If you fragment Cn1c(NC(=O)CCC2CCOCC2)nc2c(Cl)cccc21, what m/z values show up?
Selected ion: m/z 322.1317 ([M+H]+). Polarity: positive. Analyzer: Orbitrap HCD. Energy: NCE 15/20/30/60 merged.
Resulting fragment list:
ProductMz	abundance %	assignment
55.0539	2	C4H7+
67.0538	11	C5H7+
79.0538	4	C6H7+
93.0695	3	C7H9+
95.0852	7	C7H11+
146.0711	3	C8H8N3+
147.0788	19	C8H9N3+
167.0244	10	C10H3N2O+
182.0479	100	C8H9ClN3+
322.1315	88	C16H21ClN3O2+
